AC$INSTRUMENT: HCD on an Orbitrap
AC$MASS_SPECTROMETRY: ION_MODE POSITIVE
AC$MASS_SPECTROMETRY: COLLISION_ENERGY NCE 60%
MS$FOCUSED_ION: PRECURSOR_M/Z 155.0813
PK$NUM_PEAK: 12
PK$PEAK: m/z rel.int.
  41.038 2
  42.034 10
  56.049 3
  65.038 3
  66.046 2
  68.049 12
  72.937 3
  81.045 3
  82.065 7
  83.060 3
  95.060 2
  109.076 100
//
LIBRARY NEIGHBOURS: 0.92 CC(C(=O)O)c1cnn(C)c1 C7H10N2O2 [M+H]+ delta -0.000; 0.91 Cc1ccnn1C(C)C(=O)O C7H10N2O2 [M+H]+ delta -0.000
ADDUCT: [M+H]+
NEUTRAL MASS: 154.0742
CANDIDATE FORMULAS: C7H10N2O2 (-1.3 ppm)
FORMULA: C7H10N2O2
FRAGMENTS: 109.076 C6H9N2+, 81.045 C4H5N2+
SMILES: Cc1cc(CC(=O)O)n(C)n1
